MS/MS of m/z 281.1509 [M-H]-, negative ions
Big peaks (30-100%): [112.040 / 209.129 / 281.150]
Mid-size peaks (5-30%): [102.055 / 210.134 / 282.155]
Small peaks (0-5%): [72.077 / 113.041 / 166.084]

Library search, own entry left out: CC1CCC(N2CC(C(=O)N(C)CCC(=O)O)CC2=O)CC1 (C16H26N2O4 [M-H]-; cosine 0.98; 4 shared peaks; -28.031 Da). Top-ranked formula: C14H22N2O4. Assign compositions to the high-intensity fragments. 209.129 C11H17N2O2-, 112.040 C5H6NO2-, 102.055 C4H8NO2-. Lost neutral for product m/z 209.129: C3H4O2. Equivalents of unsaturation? 5. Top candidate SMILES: CN(CCC(=O)O)C(=O)C1CC(=O)N(C2CCCC2)C1. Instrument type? Bruker timsTOF Pro 2. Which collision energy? 20 eV. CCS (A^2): 179.1.
